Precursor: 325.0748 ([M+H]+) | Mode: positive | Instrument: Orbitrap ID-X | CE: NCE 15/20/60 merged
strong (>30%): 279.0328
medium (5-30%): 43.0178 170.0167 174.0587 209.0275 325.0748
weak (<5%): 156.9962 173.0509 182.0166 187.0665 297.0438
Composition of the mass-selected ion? C15H15ClFN2O3+
Fragment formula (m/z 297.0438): C13H11ClFN2O3+
What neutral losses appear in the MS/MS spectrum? C2H4 (ethylene) to 297.0438, C2H6O (ethanol) to 279.0328
What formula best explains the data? C15H14ClFN2O3
Ring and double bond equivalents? 9
functional_groups: ester, ketone, benzene ring, pyrazole, aryl fluoride, aryl chloride
2D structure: CCOC(=O)c1nn(-c2ccc(F)cc2Cl)c(C)c1C(C)=O
